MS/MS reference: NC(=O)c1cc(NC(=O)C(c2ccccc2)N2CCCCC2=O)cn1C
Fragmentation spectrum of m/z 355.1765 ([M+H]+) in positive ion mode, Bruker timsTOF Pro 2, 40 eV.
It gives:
Big peaks:
188.107
Mid-size peaks:
216.099,171.083,160.113,118.064,117.069,105.036,91.056,82.067
Small peaks:
145.067,129.070
Collision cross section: 266.2
